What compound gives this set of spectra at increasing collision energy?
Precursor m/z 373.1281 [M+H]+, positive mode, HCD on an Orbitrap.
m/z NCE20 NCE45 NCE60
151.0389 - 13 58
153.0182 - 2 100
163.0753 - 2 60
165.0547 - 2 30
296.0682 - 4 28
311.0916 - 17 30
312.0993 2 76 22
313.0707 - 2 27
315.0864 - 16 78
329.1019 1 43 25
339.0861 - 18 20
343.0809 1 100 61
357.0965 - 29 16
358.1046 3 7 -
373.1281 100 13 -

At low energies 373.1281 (C20H21O7+) dominates the spectrum; 153.0182 (C7H5O4+) does so at high energies.
fragments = 357.0965 C19H17O7+; 343.0809 C18H15O7+; 339.0861 C19H15O6+; 329.1019 C18H17O6+; 315.0864 C17H15O6+; 313.0707 C17H13O6+; 312.0993 C18H16O5+; 311.0916 C18H15O5+
formula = C20H20O7
class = Flavonoids / O-methylated flavonoids
np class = Shikimates and Phenylpropanoids > Flavonoids > Flavones
name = Sinensetin
smiles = COc1ccc(-c2cc(=O)c3c(OC)c(OC)c(OC)cc3o2)cc1OC
